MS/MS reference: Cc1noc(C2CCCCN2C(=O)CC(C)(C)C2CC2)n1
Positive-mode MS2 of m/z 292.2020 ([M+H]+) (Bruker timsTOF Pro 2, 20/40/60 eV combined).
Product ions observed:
{83.025, 64}[C3H3N2O+] {83.086, 190}[C6H11+] {84.081, 885}[C5H10N+] {97.102, 55}[C7H13+] {125.096, 29}[C8H13O+] {168.114, 230}[C8H14N3O+] {208.170, 48}[C13H22NO+] {292.203, 999}[C16H26N3O2+]
CCS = 170.9
